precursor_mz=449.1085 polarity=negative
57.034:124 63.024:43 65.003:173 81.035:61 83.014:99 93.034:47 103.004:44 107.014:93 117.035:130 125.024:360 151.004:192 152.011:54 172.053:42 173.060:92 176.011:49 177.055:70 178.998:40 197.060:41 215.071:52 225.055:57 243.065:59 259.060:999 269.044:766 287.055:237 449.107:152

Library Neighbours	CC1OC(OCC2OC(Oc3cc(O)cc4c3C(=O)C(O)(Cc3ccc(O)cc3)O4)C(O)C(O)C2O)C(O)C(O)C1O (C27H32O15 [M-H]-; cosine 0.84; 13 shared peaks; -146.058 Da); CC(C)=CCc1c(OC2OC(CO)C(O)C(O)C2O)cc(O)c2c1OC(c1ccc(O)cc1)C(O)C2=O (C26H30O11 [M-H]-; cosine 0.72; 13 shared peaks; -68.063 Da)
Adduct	[M-H]-
Formula	C21H22O11
Class	Flavonoids / Flavonoid glycosides
Np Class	Shikimates and Phenylpropanoids / Flavonoids / Aurones
Smiles	O=C1c2c(OC3OC(CO)C(O)C(O)C3O)cc(O)cc2OC1(O)Cc1ccc(O)cc1
Name	Hovetrichoside C
Instrument	Orbitrap ID-X, MSn scans merged into one pseudo-MS2
Collision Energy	stepped or merged NCE 20/30/40/60
